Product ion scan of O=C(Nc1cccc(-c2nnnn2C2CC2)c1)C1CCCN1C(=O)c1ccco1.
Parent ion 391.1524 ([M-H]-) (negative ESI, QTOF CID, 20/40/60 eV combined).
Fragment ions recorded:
  (117.0457,0.071)
  (131.0494,0.074) "C9H7O-"
  (138.0565,0.117) "C7H8NO2-"
  (158.0363,0.112)
  (164.0723,0.120) "C9H10NO2-"
  (172.0881,0.140)
  (212.0465,0.027)
  (267.0886,0.066)
  (269.1425,0.035) "C15H17N4O-"
  (308.1053,0.131)
  (363.1466,0.189)
  (391.1530,1.000) "C20H19N6O3-"
Ion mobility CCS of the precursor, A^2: 193.4
